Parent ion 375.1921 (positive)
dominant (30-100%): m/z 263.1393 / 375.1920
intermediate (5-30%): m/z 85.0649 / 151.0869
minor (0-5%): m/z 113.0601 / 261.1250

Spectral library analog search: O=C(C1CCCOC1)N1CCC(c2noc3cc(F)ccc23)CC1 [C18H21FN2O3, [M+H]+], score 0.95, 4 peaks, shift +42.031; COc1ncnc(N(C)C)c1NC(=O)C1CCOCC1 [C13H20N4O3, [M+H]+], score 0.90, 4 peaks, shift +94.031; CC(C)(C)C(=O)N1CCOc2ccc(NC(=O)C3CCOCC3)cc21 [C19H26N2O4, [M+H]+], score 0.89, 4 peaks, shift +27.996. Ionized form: [M+H]+. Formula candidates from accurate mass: C19H32FO2PS (+1.0 ppm), C20H26N2O5 (+1.7 ppm), C17H28ClFN4O2 (-9.8 ppm); 75 CHNOPSFCl formulas within 10 ppm. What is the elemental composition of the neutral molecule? C20H26N2O5. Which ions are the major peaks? 263.1393 C14H19N2O3+; 151.0869 C8H11N2O+; 113.0601 C6H9O2+; 85.0649 C5H9O+. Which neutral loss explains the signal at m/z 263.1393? C6H8O2. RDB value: 9. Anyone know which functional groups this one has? amide, benzene ring. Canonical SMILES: O=C(Nc1cccc2c1OCCN2C(=O)C1CCOCC1)C1CCOCC1. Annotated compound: N-[4-(oxane-4-carbonyl)-3,4-dihydro-2H-1,4-benzoxazin-8-yl]oxane-4-carboxamide. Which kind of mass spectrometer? Bruker timsTOF Pro 2. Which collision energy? 20 eV. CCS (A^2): 198.5.
